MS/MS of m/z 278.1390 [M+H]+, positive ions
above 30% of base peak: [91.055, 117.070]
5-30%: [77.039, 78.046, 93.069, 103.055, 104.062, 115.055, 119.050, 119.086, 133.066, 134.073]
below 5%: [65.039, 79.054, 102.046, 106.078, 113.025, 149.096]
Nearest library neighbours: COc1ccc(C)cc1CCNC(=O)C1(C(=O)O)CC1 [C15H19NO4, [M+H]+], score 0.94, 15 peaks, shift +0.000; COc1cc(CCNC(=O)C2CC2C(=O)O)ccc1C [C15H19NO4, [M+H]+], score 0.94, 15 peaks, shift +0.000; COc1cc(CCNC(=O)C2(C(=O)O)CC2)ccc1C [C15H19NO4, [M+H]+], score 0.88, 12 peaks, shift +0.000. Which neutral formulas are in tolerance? C15H19NO4 (+1.1 ppm), C13H21F2NOS (+1.9 ppm), C12H20FNO5 (-3.0 ppm), C10H19F4NO3 (+5.8 ppm); 15 CHNOPSFCl formulas within 10 ppm. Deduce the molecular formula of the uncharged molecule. C15H19NO4. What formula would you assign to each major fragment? 134.073 C9H10O+, 117.070 C9H9+, 115.055 C9H7+, 91.055 C7H7+, 77.039 C6H5+. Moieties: carboxylic acid, amide, methoxy, benzene ring. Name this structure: 2-{[2-(2-methoxy-5-methylphenyl)ethyl]carbamoyl}cyclopropane-1-carboxylic acid. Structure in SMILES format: COc1ccc(C)cc1CCNC(=O)C1CC1C(=O)O. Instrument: Bruker timsTOF Pro 2. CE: 60 eV. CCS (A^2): 166.5.
